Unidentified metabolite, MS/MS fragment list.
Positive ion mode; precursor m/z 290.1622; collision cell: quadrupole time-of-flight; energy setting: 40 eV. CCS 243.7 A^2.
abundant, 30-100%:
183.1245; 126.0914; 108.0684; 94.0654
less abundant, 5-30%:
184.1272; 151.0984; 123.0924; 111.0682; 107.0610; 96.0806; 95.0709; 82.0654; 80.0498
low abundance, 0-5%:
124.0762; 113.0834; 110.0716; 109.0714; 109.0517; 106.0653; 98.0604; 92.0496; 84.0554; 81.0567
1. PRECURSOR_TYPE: [M+H]+
2. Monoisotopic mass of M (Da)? 289.1539
3. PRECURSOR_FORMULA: C14H20N5O2+
4. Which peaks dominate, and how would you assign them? 183.1245 C8H15N4O+, 108.0684 C6H8N2+, 94.0654 C6H8N+, 82.0654 C5H8N+, 80.0498 C5H6N+
5. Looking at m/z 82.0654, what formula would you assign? C5H8N+
6. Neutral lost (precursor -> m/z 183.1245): C6H5NO
7. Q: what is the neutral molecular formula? C14H19N5O2
8. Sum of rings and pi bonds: 8
9. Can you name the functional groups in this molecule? amide, methoxy, pyrrolidine
10. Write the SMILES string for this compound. COC1CN(C(=O)c2[nH]ccc2C)CC1c1cn(C)nn1
